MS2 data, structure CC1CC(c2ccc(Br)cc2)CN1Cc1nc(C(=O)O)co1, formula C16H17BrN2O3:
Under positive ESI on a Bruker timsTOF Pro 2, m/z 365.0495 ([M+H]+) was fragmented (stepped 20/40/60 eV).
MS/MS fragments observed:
252.0386   100.0 "C12H15BrN+" | 129.0703   16.5 "C10H9+" | 168.9657   14.3 "C7H6Br+" | 365.0496   13.5 "C16H18BrN2O3+" | 144.0938   13.3 "C11H12+" | 209.9918   6.1 "C9H9BrN+" | 104.0624   3.4 "C8H8+" | 143.0861   3.3 "C11H11+"
